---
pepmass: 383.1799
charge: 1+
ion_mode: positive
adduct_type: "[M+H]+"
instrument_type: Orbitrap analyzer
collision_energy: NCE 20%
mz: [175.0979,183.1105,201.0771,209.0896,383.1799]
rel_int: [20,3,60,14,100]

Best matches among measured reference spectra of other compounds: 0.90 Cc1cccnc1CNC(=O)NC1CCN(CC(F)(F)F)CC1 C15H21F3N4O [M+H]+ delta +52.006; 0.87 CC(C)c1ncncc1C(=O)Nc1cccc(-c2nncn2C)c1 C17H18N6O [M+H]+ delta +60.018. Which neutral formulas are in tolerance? C17H29F3N2S2 (+0.5 ppm), C17H21F3N6O (-0.7 ppm), C13H23N10O2P (-4.4 ppm); 42 CHNOPSFCl formulas within 5 ppm. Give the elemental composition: C17H21F3N6O. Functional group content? tertiary amine; urea; pyridine; pyrrolidine; imidazole; trifluoromethyl. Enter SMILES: O=C(NCc1ccnc(-n2ccnc2)c1)NCC1CCN(CC(F)(F)F)C1.
